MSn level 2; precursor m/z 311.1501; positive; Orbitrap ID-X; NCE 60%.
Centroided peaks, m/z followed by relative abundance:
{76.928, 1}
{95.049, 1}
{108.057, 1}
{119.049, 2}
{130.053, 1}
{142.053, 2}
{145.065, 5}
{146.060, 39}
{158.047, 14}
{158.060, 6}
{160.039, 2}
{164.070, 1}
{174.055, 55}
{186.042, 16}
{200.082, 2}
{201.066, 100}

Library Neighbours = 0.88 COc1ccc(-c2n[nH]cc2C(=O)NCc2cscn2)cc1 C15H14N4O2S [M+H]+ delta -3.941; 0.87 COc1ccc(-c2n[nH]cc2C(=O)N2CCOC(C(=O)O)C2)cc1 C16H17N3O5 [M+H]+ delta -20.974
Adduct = [M+H]+
Neutral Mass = 310.1430
Candidate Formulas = C17H18N4O2 (-0.5 ppm), C14H22ClF3N2 (+1.5 ppm), C10H18N10S (-2.7 ppm), C16H22O6 (+3.8 ppm); 18 CHNOPSFCl formulas within 5 ppm
Formula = C17H18N4O2
Smiles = COc1ccc(-c2[nH]ncc2C(=O)NCCn2cccc2)cc1
